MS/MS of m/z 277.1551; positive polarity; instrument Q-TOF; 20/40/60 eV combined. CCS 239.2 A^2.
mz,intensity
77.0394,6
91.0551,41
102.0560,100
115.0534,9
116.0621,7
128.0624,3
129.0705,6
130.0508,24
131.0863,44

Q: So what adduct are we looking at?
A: [M+H]+
Q: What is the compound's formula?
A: C15H20N2O3
Q: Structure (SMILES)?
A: C(C(=O)NCC1(c2ccccc2)CC1)N(C)C(=O)OC
